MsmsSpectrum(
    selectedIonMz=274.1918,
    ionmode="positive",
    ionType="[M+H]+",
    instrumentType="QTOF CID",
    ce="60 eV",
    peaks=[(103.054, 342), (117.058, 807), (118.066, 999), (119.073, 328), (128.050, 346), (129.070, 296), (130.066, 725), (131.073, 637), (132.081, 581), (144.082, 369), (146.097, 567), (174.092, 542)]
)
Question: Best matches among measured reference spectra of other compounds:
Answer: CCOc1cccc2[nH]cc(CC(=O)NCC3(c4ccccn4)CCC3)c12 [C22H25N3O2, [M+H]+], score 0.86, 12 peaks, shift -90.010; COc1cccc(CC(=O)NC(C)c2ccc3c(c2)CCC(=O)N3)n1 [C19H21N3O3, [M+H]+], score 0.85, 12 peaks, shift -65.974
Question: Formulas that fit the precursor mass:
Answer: C16H23N3O (+1.5 ppm), C14H28NO2P (-4.5 ppm), C9H20FN9 (+7.2 ppm); 6 CHNOPSFCl formulas within 10 ppm
Question: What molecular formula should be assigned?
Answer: C16H23N3O
Question: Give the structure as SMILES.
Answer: CC(NCC1CCNC1)c1ccc2c(c1)CCC(=O)N2
